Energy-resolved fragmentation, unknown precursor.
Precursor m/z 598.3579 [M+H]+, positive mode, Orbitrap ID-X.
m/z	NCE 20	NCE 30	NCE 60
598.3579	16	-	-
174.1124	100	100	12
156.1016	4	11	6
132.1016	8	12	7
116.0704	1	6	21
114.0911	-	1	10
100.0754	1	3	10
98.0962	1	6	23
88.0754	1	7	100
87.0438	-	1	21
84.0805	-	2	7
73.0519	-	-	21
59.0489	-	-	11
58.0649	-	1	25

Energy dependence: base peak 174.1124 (C8H16NO3+) at low CE -> 88.0754 (C4H10NO+) at high CE.
Question: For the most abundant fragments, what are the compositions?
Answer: 174.1124 C8H16NO3+, 156.1016 C8H14NO2+, 132.1016 C6H14NO2+, 116.0704 C5H10NO2+, 114.0911 C6H12NO+, 100.0754 C5H10NO+, 98.0962 C6H12N+, 88.0754 C4H10NO+
Question: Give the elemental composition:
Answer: C31H51NO10
Question: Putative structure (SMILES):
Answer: OC1C(C)OC(OC2C(CC=O)CC(C)C(=O)C=CC(C)=CC(CO)C(CC)OC(=O)CC(O)C2C)C(O)C1N(C)C
Question: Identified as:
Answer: Mycaminosyltylonolide
